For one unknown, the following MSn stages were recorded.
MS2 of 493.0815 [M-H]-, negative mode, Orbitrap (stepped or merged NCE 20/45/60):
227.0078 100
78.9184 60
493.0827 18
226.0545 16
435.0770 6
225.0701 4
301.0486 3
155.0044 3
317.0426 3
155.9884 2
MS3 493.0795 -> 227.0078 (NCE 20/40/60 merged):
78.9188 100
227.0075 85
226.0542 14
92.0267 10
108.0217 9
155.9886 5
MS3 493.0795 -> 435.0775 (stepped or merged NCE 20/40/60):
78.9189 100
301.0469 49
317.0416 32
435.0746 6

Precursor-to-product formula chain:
C22H26BrN2O4S- -(C12H14N2O3S)-> C10H12BrO-
C22H26BrN2O4S- -(C2H2O2)-> C20H24BrN2O2S-
Identify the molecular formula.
C22H27BrN2O4S
Structure, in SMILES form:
Cc1cc(OCC(=O)Nc2ccc(S(=O)(=O)N3CCCC3)cc2)c(C(C)C)cc1Br
